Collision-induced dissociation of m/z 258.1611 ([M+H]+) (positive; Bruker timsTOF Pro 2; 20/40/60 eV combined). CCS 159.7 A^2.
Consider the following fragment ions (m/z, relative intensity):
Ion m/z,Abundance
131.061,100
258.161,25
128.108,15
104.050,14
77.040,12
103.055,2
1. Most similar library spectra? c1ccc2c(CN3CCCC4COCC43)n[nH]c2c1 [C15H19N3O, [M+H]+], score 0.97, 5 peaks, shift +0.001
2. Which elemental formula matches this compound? C15H19N3O
3. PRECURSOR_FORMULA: C15H20N3O+
4. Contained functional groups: tertiary amine, benzene ring, morpholine, pyrazole
5. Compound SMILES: O1CCN(Cc2n[nH]c3ccccc23)C(C2CC2)C1
